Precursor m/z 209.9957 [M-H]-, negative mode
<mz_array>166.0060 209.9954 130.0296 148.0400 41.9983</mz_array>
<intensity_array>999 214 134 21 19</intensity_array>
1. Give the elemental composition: C9H6ClNO3
2. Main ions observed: 166.0060 C8H5ClNO-; 130.0296 C8H4NO-
3. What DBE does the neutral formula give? 7
4. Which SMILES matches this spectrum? O=C1Cc2cc(C(=O)O)c(Cl)cc2N1
5. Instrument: Orbitrap ID-X, MSn scans merged into one pseudo-MS2
6. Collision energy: NCE 20/30/40/60 merged
